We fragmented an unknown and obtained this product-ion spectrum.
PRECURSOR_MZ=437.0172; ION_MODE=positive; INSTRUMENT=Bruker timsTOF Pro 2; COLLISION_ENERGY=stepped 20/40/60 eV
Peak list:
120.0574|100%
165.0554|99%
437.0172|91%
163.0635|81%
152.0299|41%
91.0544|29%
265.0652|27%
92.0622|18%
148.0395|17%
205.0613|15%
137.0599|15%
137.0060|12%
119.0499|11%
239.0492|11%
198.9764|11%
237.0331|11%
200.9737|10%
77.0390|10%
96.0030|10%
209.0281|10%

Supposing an [M+H]+ ion, M works out to 437.0172 - 1.0073 = 436.0099 Da.
The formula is C18H17BrN2O4S (+1.6 ppm, RDBE 11).
Formulas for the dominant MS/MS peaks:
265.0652 C12H13N2O3S+, loss of C6H5BrO
205.0613 C10H9N2O3+, loss of C8H9BrOS
152.0299 C8H8OS+, loss of C10H10BrN2O3
137.0599 C8H9O2+, loss of C10H9BrN2O2S
120.0574 C8H8O+, loss of C10H10BrN2O3S
92.0622 C7H8+, loss of C11H10BrN2O4S
91.0544 C7H7+, loss of C11H11BrN2O4S
Explained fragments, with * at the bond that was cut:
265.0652 *CCSc1nnc(-c2ccc(OC)c(OC)c2)o1
205.0613 *c1nnc(-c2ccc(OC)c(OC)c2)o1
152.0299 *SCCOc1cccc(*)c1
137.0599 *c1ccc(OC)c(OC)c1
Conclusion: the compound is COc1ccc(-c2nnc(SCCOc3cccc(Br)c3)o2)cc1OC, formula C18H17BrN2O4S.
